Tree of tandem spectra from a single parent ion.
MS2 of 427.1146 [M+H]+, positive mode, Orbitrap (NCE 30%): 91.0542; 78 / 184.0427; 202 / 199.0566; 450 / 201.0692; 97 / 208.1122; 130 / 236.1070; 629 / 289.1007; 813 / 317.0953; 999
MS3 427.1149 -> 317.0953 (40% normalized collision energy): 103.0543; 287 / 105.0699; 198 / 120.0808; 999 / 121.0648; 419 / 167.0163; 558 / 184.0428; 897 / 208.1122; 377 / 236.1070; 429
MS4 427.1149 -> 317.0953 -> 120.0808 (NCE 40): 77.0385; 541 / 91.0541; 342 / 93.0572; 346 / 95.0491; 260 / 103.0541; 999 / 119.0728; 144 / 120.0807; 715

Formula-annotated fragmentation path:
C22H23N2O3S2+ -(C6H6S)-> C16H17N2O3S+ -(C8H7NO3S)-> C8H10N+
- Molecular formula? C22H22N2O3S2
- Compound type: Benzenesulfonamides
- Best-matching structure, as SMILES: NS(=O)(=O)c1ccc(CCNC(=O)C(Sc2ccccc2)c2ccccc2)cc1
